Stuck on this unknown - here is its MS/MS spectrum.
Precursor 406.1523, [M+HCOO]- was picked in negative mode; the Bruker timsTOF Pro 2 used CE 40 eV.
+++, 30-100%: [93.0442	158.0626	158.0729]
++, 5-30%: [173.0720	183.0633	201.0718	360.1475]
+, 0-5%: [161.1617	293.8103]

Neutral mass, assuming [M+HCOO]-: 406.1523 - 44.9982 = 361.1541 Da.
64 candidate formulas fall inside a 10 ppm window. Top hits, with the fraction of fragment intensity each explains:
C20H19N5O2 +0.6 ppm, 97%
C15H22F3N5S -1.9 ppm, 97%
C12H23N7O4S +2.4 ppm, 97%
C17H20FN5O3 -2.5 ppm, 97%
C15H19F4N5O +4.2 ppm, 97%
Candidate C20H19N5O2 preferred (+0.6 ppm, RDBE 14); candidates such as C15H22F3N5S achieve the same coverage only with more heteroatom kinds.
Candidate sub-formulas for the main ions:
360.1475 C20H18N5O2-, loss of formic acid from the adduct (CH2O2)
173.0720 C10H9N2O-, loss of C11H11N3O3
158.0729 C9H8N3-, loss of C12H12N2O4
158.0626 C10H8NO-, loss of C11H12N4O3
93.0442 C5H5N2-, loss of C16H15N3O4
Substructures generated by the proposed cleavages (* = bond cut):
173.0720 *N1CCc2c(cccc2C(N)=O)C1
158.0729 *c1cnn(-c2ccncc2)c1C
The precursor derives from 2-[5-methyl-1-(pyridin-4-yl)-1H-pyrazole-4-carbonyl]-1,2,3,4-tetrahydroisoquinoline-5-carboxamide (C20H19N5O2), SMILES Cc1c(C(=O)N2CCc3c(cccc3C(N)=O)C2)cnn1-c1ccncc1.
